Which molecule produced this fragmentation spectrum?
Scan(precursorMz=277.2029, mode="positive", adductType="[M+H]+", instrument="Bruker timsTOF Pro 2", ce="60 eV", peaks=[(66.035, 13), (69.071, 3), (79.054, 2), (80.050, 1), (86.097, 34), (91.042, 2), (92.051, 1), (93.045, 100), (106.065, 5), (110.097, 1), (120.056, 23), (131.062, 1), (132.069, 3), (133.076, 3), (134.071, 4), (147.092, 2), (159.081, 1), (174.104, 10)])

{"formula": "C15H24N4O", "groups": "amide, tertiary amine, piperidine, pyrimidine", "smiles": "Cc1nccc(C(=O)NCC(C)(C)N2CCCCC2)n1", "name": "2-methyl-N-[2-methyl-2-(piperidin-1-yl)propyl]pyrimidine-4-carboxamide"}
